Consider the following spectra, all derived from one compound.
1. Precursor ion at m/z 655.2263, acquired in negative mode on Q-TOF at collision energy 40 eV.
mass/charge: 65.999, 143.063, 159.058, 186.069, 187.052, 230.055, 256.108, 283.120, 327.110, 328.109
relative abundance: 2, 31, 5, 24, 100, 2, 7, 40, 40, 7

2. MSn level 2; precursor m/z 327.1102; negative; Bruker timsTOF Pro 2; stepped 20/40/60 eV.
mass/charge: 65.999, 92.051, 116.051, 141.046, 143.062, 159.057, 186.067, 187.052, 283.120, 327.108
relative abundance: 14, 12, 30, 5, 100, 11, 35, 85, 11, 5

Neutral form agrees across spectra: 328.1168 from 655.2263 as [2M-H]-; 328.1175 from 327.1102 as [M-H]-.
1. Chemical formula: C16H16N4O4
2. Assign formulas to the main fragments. from the [2M-H]- precursor, 327.110 C16H15N4O4-, 283.120 C15H15N4O2-, 187.052 C10H7N2O2-, 186.069 C10H8N3O-, 143.063 C9H7N2-
3. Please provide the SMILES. CN1CC(NC(=O)c2cc(C(=O)O)nn2-c2ccccc2)CC1=O
